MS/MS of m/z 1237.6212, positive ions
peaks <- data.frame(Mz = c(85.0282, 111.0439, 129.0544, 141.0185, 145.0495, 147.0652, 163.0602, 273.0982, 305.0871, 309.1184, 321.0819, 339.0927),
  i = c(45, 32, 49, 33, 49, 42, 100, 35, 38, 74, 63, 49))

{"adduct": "[M+H]+", "formula": "C59H96O27", "fragments": "321.0819 C12H17O10+, 309.1184 C12H21O9+, 163.0602 C6H11O5+, 145.0495 C6H9O4+, 129.0544 C6H9O3+", "class": "Prenol lipids / Terpene glycosides", "np_class": "Terpenoids; Triterpenoids; Oleanane triterpenoids", "smiles": "CC1OC(OC2C(OC3C(O)C(C(=O)O)OC(OC4CCC5(C)C(CCC6(C)C5CCC57OCC8(CCC(C)(C)CC85)C(O)CC67C)C4(C)C)C3OC3OC(CO)C(OC4OCC(O)C(O)C4O)C(O)C3O)OC(CO)C(O)C2O)C(O)C(O)C1O", "name": "Primulic acid 2", "reported_from": "Primula veris", "instrument": "Orbitrap ID-X", "collision_energy": "NCE 20%"}
